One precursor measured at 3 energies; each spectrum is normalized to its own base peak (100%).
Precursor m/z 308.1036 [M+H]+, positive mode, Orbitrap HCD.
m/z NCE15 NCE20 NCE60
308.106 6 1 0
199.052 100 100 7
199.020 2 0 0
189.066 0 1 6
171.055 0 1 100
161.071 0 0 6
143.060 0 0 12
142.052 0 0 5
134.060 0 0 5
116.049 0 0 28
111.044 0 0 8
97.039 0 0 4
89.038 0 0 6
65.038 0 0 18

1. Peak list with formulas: 171.055 C10H7N2O+; 143.060 C9H7N2+; 65.038 C5H5+
2. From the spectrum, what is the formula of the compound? C17H13N3O3
3. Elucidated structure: O=C(Nc1ccccc1O)c1cccc(Oc2cnccn2)c1
